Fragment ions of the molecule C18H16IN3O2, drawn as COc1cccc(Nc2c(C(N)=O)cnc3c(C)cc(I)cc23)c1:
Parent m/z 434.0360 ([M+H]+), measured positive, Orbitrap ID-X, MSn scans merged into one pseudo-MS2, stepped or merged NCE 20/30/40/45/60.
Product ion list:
MZ, norm. int.
218.0840, 5.4
219.0918, 18.6
234.0789, 6.4
246.0788, 8.1
247.0866, 50.9
261.1022, 8.2
275.0817, 26.1
277.0974, 10.4
278.1051, 9.6
289.0973, 6.6
290.1051, 100.0
373.9907, 23.8
401.9856, 4.9
417.0093, 50.4
434.0357, 87.4
